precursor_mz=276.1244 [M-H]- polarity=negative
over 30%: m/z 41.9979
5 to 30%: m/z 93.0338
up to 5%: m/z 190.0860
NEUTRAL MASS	277.1314
CANDIDATE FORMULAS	C15H19NO4 (+1.0 ppm), C8H16F5N5 (-3.3 ppm), C16H15N5 (-3.9 ppm), C9H20N5O3P (+4.7 ppm); 8 CHNOPSFCl formulas within 5 ppm
FORMULA	C15H19NO4
PRECURSOR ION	C15H18NO4-
FRAGMENTS	41.9979 CNO-
GROUPS	carboxylic acid, amide, benzene ring
SMILES	CC(CNC(=O)c1cccc(C2CCOC2)c1)C(=O)O
INSTRUMENT	Orbitrap ID-X
COLLISION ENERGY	60% (normalized)
